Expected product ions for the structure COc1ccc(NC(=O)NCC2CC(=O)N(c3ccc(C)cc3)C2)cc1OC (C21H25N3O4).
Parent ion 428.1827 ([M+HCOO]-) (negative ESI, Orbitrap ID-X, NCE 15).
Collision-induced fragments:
44.998 | 20.9; 137.048 | 2.1 C7H7NO2-; 152.071 | 6.3 C8H10NO2-; 203.118 | 100.0 C12H15N2O-; 229.097 | 11.9 C13H13N2O2-; 382.176 | 76.9 C21H24N3O4-; 428.182 | 4.5
